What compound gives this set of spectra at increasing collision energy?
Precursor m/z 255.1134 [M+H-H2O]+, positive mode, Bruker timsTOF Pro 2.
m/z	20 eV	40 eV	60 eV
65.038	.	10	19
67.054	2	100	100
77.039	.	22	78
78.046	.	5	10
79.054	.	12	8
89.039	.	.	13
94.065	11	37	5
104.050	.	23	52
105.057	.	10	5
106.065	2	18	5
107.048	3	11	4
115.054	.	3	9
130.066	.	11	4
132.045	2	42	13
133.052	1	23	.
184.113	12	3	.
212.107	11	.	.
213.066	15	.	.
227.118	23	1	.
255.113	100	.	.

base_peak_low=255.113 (C15H15N2O2+); base_peak_high=67.054 (C5H7+)
- What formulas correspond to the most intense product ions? 227.118 C14H15N2O+; 213.066 C12H9N2O2+; 212.107 C14H14NO+; 184.113 C13H14N+; 133.052 C8H7NO+; 132.045 C8H6NO+; 107.048 C7H7O+; 106.065 C7H8N+
- Give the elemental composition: C15H16N2O3
- Structure, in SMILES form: Cc1ccc(NC(=O)C2(C#N)CCCC2)cc1C(=O)O
